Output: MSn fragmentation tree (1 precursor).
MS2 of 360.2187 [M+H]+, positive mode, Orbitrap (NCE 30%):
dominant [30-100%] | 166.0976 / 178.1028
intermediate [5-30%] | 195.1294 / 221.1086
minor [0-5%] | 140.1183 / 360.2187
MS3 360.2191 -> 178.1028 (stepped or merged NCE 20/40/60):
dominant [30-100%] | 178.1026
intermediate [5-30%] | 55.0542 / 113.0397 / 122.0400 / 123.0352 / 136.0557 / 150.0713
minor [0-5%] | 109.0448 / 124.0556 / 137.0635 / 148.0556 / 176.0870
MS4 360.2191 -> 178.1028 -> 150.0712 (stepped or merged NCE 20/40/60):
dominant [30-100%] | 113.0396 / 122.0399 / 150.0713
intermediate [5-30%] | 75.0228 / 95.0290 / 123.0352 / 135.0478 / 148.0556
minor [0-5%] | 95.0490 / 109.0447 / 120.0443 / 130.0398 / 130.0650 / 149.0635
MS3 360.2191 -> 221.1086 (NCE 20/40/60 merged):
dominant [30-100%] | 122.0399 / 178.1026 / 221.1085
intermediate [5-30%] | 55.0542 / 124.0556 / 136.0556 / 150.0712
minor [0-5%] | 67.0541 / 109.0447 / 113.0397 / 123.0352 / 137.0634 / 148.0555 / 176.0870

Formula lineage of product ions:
C19H27FN5O+ -(C8H14N4O)-> C11H13FN+ -(C2H4)-> C9H9FN+
C19H27FN5O+ -(C7H13N3)-> C12H14FN2O+
FORMULA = C19H26FN5O
SMILES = CCn1nc(C)c(NC(=O)NC2CCCN(c3ccccc3F)C2)c1C
